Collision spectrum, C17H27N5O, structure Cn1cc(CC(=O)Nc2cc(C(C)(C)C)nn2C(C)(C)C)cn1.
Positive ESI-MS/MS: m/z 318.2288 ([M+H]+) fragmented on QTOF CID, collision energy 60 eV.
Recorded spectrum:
| Product m/z | Abund | assignment |
| --- | --- | --- |
| 68.050 | 2 |  |
| 84.056 | 21 |  |
| 95.061 | 100 | C5H7N2+ |
| 123.056 | 6 | C6H7N2O+ |
| 124.088 | 5 |  |
| 125.095 | 5 |  |
| 140.119 | 12 | C7H14N3+ |
